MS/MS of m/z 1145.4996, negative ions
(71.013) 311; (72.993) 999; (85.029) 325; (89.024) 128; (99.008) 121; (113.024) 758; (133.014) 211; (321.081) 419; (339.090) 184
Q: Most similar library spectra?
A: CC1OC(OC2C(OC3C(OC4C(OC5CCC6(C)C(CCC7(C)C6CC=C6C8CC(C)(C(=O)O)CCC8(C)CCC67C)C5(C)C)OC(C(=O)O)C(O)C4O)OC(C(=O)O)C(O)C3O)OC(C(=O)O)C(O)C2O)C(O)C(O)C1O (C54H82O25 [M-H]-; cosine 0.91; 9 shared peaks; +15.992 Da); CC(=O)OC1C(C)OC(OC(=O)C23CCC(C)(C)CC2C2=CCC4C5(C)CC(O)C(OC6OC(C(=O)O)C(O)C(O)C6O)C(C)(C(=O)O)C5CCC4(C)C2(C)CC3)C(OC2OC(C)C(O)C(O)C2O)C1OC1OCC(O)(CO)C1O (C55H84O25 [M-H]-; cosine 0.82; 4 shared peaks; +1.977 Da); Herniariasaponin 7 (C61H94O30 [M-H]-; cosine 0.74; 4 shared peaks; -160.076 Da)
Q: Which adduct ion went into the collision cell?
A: [M-H]-
Q: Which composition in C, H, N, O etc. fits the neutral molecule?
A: C54H82O26
Q: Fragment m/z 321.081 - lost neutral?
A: C42H64O16
Q: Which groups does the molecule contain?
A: carboxylic acid; alcohol; glycoside
Q: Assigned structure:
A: CC1OC(OC2C(OC3C(OC4C(OC5CCC6(C)C(CCC7(C)C6CC=C6C8CC(C)(C(=O)O)CCC8(C)CCC67C)C5(C)CO)OC(C(=O)O)C(O)C4O)OC(C(=O)O)C(O)C3O)OC(C(=O)O)C(O)C2O)C(O)C(O)C1O
Q: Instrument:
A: Orbitrap ID-X
Q: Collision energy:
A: NCE 45
